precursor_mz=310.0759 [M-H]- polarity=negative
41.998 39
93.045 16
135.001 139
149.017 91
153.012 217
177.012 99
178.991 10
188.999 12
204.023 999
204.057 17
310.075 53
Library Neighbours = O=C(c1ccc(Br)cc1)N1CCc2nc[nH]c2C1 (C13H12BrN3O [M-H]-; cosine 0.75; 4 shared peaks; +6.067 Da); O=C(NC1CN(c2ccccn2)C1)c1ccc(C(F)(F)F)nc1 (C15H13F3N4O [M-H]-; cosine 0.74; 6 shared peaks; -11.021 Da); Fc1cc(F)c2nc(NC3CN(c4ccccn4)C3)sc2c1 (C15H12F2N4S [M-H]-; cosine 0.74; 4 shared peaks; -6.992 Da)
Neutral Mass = 311.0841
Formula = C15H13N5OS
Fragments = 204.023 C9H6N3OS-, 177.012 C8H5N2OS-, 135.001 C6H3N2S-, 41.998 CNO-
Diagnostic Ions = 41.998 = cyanate
Smiles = s1nc2ccc(C(=O)NC3CN(c4ccccn4)C3)cc2n1
Instrument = Orbitrap ID-X
Collision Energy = NCE 30%
